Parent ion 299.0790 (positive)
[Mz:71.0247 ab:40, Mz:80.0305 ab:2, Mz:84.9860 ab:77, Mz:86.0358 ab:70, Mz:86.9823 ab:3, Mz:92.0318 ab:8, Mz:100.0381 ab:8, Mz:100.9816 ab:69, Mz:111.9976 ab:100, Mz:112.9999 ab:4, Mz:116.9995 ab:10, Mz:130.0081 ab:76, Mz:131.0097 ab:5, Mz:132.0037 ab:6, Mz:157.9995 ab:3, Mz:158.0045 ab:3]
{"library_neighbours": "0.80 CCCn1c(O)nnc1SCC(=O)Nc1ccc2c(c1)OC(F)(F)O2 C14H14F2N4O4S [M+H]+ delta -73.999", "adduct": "[M+H]+", "candidate_formulas": "C11H11FN4O5 (+1.3 ppm), C9H13F3N4O2S (+2.0 ppm), C9H8F2N8O2 (-7.1 ppm); 51 CHNOPSFCl formulas within 10 ppm", "formula": "C9H13F3N4O2S", "precursor_ion": "C9H14F3N4O2S+", "fragments": "100.9816 C2HN2OS+; 92.0318 C3H4F2N+; 86.0358 C2H4N3O+", "rdbe": "4", "smiles": "CCCn1c(SCC(=O)NCC(F)(F)F)n[nH]c1=O", "instrument": "Bruker timsTOF Pro 2", "collision_energy": "60 eV", "ccs": "162.1"}
